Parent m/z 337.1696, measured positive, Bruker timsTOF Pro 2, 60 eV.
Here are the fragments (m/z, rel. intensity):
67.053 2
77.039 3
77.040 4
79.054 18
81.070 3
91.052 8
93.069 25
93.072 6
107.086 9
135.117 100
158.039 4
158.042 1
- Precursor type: [M+H]+
- Write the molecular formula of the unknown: C16H24N4O2S
- Propose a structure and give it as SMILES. CC(Sc1n[nH]c(=O)n1C)C(=O)NC12CC3CC(CC(C3)C1)C2
